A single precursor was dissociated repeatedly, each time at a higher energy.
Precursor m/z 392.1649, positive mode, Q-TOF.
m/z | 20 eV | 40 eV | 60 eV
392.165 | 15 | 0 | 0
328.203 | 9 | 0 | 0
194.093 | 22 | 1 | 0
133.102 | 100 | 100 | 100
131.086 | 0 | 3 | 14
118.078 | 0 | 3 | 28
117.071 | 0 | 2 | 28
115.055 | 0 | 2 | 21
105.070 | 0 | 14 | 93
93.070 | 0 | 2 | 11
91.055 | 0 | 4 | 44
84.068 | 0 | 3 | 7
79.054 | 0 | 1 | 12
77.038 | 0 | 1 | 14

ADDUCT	[M+H]+
FRAGMENTS	194.093 C9H12N3O2+; 133.102 C10H13+; 131.086 C10H11+; 118.078 C9H10+; 117.071 C9H9+; 115.055 C9H7+; 77.038 C6H5+
FORMULA	C19H25N3O4S
SMILES	Cc1cc(C(=O)N2CCN(S(=O)(=O)c3c(C)c(C)cc(C)c3C)CC2)on1
